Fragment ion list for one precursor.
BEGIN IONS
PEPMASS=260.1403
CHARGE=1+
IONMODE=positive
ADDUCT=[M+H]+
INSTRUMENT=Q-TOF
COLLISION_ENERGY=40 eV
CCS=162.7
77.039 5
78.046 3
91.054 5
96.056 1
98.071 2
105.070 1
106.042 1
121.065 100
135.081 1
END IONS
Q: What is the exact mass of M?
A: 259.1321
Q: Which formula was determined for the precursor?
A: C14H18N3O2+
Q: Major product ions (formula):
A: 121.065 C8H9O+; 91.054 C7H7+; 77.039 C6H5+
Q: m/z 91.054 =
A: C7H7+
Q: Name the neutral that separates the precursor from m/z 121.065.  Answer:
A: C6H9N3O
Q: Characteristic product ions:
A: 121.065 = methoxybenzyl; 91.054 = benzyl/tropylium; 77.039 = phenyl
Q: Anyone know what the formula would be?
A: C14H17N3O2
Q: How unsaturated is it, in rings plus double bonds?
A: 8
Q: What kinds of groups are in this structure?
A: amide, methoxy, benzene ring, pyrazole
Q: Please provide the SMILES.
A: COc1ccc(CCC(=O)Nc2cnn(C)c2)cc1
